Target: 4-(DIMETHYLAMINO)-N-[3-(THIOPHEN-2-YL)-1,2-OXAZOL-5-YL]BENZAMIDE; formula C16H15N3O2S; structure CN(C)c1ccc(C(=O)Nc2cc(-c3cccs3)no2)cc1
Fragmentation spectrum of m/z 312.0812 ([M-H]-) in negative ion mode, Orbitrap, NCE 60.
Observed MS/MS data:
- 41.9980, 0.099 [CNO-]
- 82.9954, 0.039 [C4H3S-]
- 102.0342, 1.000 [C7H4N-]
- 131.0606, 0.441 [C8H7N2-]
- 145.0400, 0.044 [C8H5N2O-]
- 146.0237, 0.055
- 164.0043, 0.068 [C7H4N2OS-]
- 188.0580, 0.072 [C10H8N2O2-]
- 203.0814, 0.029
- 252.0591, 0.058 [C14H10N3S-]
